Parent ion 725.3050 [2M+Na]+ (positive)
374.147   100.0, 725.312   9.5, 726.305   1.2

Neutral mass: 351.1583. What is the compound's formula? C20H21N3O3. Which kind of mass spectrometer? Bruker timsTOF Pro 2. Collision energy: 20 eV. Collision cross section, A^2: 236.7.
